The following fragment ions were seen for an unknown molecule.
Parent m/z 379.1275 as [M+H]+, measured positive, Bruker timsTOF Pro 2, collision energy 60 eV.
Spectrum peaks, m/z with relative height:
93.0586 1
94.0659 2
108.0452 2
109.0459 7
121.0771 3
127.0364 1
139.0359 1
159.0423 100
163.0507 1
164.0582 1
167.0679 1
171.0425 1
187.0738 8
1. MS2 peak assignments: 187.0738 C10H10F3+
2. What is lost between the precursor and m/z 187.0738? C9H8N2O3
3. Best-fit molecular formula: C19H17F3N2O3
4. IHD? 11
5. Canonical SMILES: c1c(C(F)(F)F)cccc1C(C)(C)C(=O)Nc1ccc2c(c1)oc(=O)n2C
